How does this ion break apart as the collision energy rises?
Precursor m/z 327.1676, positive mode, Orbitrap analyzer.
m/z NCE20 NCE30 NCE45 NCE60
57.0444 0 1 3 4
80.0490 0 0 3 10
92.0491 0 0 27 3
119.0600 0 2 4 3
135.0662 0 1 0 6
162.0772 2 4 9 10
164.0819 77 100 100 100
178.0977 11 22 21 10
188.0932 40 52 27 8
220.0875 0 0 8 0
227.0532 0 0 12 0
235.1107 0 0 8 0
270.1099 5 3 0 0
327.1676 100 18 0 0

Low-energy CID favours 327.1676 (C15H19N8O+), whereas high-energy CID favours 164.0819 (C8H10N3O+).
adduct: [M+H]+
fragments: 188.0932 C9H10N5+; 178.0977 C9H12N3O+; 164.0819 C8H10N3O+
formula: C15H18N8O
smiles: Cc1nnc2ccc(N3CC(N(C)c4nccn(C)c4=O)C3)nn12
